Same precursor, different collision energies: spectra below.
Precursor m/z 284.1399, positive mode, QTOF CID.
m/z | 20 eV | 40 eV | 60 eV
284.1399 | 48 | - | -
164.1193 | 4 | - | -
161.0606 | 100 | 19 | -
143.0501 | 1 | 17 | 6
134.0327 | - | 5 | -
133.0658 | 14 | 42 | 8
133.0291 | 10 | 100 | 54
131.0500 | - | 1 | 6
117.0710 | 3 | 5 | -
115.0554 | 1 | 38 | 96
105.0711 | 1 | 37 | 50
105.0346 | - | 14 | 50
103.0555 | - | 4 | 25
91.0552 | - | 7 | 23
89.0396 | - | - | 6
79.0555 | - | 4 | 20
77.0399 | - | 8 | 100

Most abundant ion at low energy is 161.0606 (C10H9O2+); at high energy it is 77.0399 (C6H5+).
Question: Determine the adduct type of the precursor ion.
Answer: [M+H]+
Question: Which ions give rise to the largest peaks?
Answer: 161.0606 C10H9O2+, 143.0501 C10H7O+, 133.0658 C9H9O+, 133.0291 C8H5O2+, 115.0554 C9H7+, 105.0711 C8H9+, 105.0346 C7H5O+, 103.0555 C8H7+
Question: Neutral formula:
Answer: C16H17N3O2
Question: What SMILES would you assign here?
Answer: O=C(c1ccccc1OC1CC1)N1CC(n2ccnc2)C1
Question: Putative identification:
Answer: 1-[1-(2-cyclopropoxybenzoyl)azetidin-3-yl]-1H-imidazole
